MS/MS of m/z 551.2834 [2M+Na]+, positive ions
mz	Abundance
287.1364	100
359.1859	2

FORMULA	C14H20N2O3
FRAGMENTS	287.1364 C14H20N2NaO3+
RDBE	6
INSTRUMENT	Bruker timsTOF Pro 2
COLLISION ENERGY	20 eV
CCS	222.0
